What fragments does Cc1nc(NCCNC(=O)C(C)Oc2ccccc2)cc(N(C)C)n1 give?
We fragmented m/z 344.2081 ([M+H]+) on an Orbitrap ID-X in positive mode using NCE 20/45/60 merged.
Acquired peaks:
Strong (> 30 %): 344.208 [C18H26N5O2+]
Medium (5–30 %): 99.068 / 123.079 [C6H9N3+] / 152.105 [C7H12N4+] / 153.113 [C7H13N4+] / 165.113 [C8H13N4+] / 177.113 [C9H13N4+] / 178.121 [C9H14N4+] / 179.129 [C9H15N4+] / 232.156 [C12H18N5+]
Weak (≤ 5 %): 137.082 [C6H9N4+] / 326.197 [C18H24N5O+]
